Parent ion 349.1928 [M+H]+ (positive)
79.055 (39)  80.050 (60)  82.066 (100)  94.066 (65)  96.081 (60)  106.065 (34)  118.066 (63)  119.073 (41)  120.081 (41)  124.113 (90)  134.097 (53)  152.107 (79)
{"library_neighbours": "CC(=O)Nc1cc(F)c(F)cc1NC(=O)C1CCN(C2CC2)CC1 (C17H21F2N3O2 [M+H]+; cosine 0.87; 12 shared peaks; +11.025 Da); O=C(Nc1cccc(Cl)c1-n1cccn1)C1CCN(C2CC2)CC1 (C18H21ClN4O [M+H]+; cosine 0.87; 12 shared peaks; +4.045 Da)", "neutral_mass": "348.1849", "formula": "C19H25FN2O3", "fragments": "152.107 C9H14NO+; 124.113 C8H14N+; 118.066 C8H8N+; 96.081 C6H10N+; 82.066 C5H8N+", "smiles": "c1cc(C(=O)OCC)c(NC(=O)C2CCN(C3CC3)CC2)c(C)c1F", "instrument": "Bruker timsTOF Pro 2", "collision_energy": "60 eV", "ccs": "183.9"}
